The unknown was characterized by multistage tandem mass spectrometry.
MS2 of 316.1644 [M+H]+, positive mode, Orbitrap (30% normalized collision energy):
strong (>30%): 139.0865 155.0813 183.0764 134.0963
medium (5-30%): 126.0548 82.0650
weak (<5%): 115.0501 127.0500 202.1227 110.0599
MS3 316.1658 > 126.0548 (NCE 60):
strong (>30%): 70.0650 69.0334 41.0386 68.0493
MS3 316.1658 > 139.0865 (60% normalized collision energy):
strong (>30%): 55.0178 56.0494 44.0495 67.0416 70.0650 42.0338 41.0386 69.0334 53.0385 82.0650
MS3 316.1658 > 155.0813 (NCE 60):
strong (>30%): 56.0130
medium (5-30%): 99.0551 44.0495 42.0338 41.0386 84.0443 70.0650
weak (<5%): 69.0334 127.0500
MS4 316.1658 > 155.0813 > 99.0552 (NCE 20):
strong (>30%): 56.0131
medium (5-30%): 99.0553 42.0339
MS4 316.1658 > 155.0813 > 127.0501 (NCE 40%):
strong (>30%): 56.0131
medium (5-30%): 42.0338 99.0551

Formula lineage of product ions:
C17H22N3O3+ -(C11H14N2O)-> C6H8NO2+
C17H22N3O3+ -(C10H11NO2)-> C7H11N2O+
C17H22N3O3+ -(C10H11NO)-> C7H11N2O2+ -(C3H4O)-> C4H7N2O+
C17H22N3O3+ -(C10H11NO)-> C7H11N2O2+ -(C2H4)-> C5H7N2O2+
Based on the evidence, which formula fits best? C17H21N3O3. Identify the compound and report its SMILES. CC1Cc2ccccc2N1C(=O)CCCN1C(=O)CN(C)C1=O.
